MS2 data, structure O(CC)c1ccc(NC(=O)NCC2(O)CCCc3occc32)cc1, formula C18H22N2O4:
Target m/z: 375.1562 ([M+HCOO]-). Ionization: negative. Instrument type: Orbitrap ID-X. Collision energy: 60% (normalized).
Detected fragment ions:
- dominant: 41.9983 [CNO-]; 44.9980; 107.0378 [C6H5NO-]
